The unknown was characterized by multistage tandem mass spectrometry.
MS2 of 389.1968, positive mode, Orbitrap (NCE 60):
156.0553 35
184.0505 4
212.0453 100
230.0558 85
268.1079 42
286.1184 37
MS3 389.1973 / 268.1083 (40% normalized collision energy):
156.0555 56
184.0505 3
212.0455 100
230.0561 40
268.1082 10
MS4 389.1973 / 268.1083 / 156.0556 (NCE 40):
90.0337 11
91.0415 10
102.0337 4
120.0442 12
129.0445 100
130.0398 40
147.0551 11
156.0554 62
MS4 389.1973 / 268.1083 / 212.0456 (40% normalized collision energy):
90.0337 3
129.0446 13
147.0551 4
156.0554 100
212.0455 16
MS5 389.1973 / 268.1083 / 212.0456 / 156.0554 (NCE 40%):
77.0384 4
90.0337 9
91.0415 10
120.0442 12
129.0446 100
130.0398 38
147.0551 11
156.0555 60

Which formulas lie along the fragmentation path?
C23H25N4O2+, minus C8H11N gives C15H14N3O2+, minus C6H8O2 gives C9H6N3+
C23H25N4O2+, minus C8H11N gives C15H14N3O2+, minus C4H8 gives C11H6N3O2+, minus C2O2 gives C9H6N3+
Precursor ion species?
[M+H]+
Formula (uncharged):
C23H24N4O2
Give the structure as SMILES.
CCN(C(=O)c1cc2c(=O)n(CC(C)C)c3ccccc3n2n1)c1ccccc1
What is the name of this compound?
N-ETHYL-5-(2-METHYLPROPYL)-4-OXO-N-PHENYL-4H,5H-PYRAZOLO[1,5-A]QUINOXALINE-2-CARBOXAMIDE
